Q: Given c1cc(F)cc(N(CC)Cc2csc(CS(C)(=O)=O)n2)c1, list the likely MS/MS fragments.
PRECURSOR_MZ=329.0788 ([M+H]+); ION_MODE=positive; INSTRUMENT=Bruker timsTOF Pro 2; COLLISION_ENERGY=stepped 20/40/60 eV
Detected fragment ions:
strong (>30%): 329.0788 [C14H18FN2O2S2+] 250.0936 [C13H15FN2S+] 189.9993 [C6H8NO2S2+] 111.0139 [C5H5NS+] 110.0061 [C5H4NS+]
medium (5-30%): 249.0854 [C13H14FN2S+] 191.9962 190.1029 176.0875 126.0010 124.0560 [C7H7FN+] 84.0029 70.9953
weak (<5%): 209.0676 162.0710 161.0636 148.0561 138.0714 [C8H9FN+] 135.0483 113.0098
CCS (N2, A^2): 167.3
